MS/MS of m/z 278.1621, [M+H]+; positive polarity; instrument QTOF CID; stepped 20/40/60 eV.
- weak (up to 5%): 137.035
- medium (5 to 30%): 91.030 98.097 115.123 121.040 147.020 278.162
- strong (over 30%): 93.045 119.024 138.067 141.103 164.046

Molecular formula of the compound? C13H19N5O2
Please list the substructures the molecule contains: amide; tertiary amine; urea; pyridine; piperidine
Proposed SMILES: CN1CCC(NC(=O)Nc2cccc(C(N)=O)n2)CC1
